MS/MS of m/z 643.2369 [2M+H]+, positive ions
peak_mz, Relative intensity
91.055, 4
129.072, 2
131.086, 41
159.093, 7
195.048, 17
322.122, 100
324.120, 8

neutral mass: 321.1147
formula: C15H19N3O3S
smiles: CC(C)c1nnc(NS(=O)(=O)c2ccc3c(c2)CCCC3)o1
name: N-[5-(propan-2-yl)-1,3,4-oxadiazol-2-yl]-5,6,7,8-tetrahydronaphthalene-2-sulfonamide
instrument: Bruker timsTOF Pro 2
collision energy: stepped 20/40/60 eV
ccs: 256.6
